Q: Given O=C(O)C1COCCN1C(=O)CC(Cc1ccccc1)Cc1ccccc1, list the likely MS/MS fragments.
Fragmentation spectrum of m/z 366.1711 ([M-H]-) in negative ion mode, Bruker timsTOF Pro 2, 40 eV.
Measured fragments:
intense, >30%: [253.124 / 91.055 [C7H7-] / 130.051 [C5H8NO3-]]
moderate, 5-30%: [143.050 [C10H7O-]]
faint, <5%: [235.113 [C17H15O-] / 117.071 [C9H9-]]
Ion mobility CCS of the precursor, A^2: 188.8
